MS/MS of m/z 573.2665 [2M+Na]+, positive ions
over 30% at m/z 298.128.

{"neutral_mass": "275.1382", "formula": "C13H17N5O2", "instrument": "Bruker timsTOF Pro 2", "collision_energy": "stepped 20/40/60 eV", "ccs": "246.4"}
